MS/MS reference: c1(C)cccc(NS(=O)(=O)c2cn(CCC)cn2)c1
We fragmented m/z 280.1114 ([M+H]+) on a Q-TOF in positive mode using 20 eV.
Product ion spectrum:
106.066 (9), 107.073 (100), 111.092 (33), 122.060 (3), 123.069 (3), 158.052 (2), 159.059 (3), 170.027 (10), 173.039 (23), 280.112 (36)
CCS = 164.5
